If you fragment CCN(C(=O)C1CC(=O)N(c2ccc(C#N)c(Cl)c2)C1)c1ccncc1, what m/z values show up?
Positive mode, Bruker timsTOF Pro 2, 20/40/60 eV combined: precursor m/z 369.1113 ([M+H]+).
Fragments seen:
LARGE (>30%): 165.022,246.044,274.075
MEDIUM (5-30%): 96.045,369.112
SMALL (<5%): 123.093,129.046,163.007,203.038
